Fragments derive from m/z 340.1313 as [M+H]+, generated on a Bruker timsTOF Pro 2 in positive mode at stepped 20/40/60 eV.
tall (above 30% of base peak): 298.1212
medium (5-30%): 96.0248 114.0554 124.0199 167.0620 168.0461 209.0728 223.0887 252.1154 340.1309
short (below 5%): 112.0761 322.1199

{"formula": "C15H18FN3O5", "smiles": "CC(=O)N(CC(=O)O)CC1CN(C(=O)c2cncc(F)c2)CCO1", "name": "2-(N-{[4-(5-fluoropyridine-3-carbonyl)morpholin-2-yl]methyl}acetamido)acetic acid"}
